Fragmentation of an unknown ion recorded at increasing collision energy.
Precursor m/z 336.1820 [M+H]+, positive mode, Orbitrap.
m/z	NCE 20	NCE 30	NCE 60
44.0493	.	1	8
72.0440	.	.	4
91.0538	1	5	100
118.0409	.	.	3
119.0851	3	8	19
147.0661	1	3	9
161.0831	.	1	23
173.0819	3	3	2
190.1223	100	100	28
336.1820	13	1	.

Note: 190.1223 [C12H16NO+] is the top peak at low CE, replaced by 91.0538 [C7H7+] once the energy is high.
FRAGMENTS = 190.1223 C12H16NO+, 119.0851 C9H11+, 91.0538 C7H7+
FORMULA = C19H21N5O
SMILES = CCC(C(=O)NCCn1ccc(-c2cnccn2)n1)c1ccccc1
